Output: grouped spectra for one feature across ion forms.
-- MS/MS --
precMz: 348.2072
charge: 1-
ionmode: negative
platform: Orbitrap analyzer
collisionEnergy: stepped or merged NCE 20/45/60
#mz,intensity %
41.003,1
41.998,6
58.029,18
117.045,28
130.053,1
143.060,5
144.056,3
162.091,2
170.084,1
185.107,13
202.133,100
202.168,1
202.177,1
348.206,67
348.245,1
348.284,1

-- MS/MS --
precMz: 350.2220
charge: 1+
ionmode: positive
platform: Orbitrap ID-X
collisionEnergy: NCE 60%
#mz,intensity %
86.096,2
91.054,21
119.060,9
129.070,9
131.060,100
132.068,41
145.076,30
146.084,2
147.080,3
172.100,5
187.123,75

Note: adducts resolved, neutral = 349.2145 from 348.2072 as [M-H]-, 349.2147 from 350.2220 as [M+H]+.
Candidate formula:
C22H27N3O
Major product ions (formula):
from the [M-H]- precursor, 202.133 C12H16N3-; 185.107 C12H13N2-; 117.045 C7H5N2-; 58.029 C2H4NO-; 41.998 CNO-
Can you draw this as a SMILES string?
CC(C)CC(NC(=O)CCCc1ccccc1)c1nc2ccccc2[nH]1
